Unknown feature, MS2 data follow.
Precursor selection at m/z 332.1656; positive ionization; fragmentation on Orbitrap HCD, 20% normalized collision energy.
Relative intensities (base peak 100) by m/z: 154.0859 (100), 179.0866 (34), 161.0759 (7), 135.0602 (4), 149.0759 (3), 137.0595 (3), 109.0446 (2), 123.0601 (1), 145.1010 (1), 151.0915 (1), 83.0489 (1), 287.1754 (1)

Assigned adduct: [M+H]+. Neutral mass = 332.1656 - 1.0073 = 331.1583 Da.
Formula: C19H22FNO3, -0.1 ppm, RDBE 9 (one of 20 candidates at 5 ppm).
Here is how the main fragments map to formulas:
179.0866 C11H12FO+, loss of C8H11NO2
161.0759 C11H10F+, loss of C8H13NO3
154.0859 C8H12NO2+, loss of C11H11FO
149.0759 C10H10F+, loss of C9H13NO3
135.0602 C9H8F+, loss of C10H15NO3
Structural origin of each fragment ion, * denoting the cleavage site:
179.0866 *C1(c2cccc(F)c2)CCOCC1
154.0859 *NC(=O)c1occc1C(C)C
Formula C19H22FNO3 - structure CC(C)c1ccoc1C(=O)NC1(c2cccc(F)c2)CCOCC1.
